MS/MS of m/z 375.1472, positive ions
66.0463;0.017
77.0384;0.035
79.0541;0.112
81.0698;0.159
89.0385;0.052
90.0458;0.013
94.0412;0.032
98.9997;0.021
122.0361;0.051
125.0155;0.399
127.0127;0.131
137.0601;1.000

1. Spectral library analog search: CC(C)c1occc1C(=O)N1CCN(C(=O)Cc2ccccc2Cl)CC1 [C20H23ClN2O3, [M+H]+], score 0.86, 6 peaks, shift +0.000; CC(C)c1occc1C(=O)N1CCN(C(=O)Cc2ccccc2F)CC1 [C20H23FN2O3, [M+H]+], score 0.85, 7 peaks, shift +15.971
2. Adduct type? [M+H]+
3. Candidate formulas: C20H23ClN2O3 (+0.5 ppm), C15H20F2N4O5 (-0.7 ppm), C21H18F4N2 (-1.8 ppm), C16H21F3N4OS (+3.0 ppm), C18H22N4O3S (-3.6 ppm); 103 CHNOPSFCl formulas within 10 ppm
4. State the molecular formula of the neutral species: C20H23ClN2O3
5. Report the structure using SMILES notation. CCc1oc(C(=O)N2CCN(C(=O)Cc3ccccc3Cl)CC2)cc1C
6. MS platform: Bruker timsTOF Pro 2
7. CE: 60 eV
8. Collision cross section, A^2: 190.1
